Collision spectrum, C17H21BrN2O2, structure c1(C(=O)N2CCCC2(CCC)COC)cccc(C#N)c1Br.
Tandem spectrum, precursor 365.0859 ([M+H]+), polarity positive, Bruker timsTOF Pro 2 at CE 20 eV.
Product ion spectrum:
m/e: 109.1016 207.9398 224.9664 236.9669 333.0598 365.0862
RA: 43 38 8 15 100 31
Ion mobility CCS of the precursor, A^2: 174.8
